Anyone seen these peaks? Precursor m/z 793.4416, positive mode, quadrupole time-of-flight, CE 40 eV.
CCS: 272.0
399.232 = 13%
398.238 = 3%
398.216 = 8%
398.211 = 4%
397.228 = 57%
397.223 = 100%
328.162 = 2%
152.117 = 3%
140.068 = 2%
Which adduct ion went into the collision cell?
[2M+H]+
So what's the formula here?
C22H28N4O3
Assigned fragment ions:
397.223 C22H29N4O3+
Q: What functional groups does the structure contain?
amide, tertiary amine, benzene ring, piperazine, pyrrolidine
Which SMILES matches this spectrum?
Cc1noc(C)c1C(C)C(=O)NCC1CN(C(=O)c2ccccc2)C2CCN1C2
Putative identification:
N-({4-benzoyl-1,4-diazabicyclo[3.2.1]octan-2-yl}methyl)-2-(3,5-dimethyl-1,2-oxazol-4-yl)propanamide
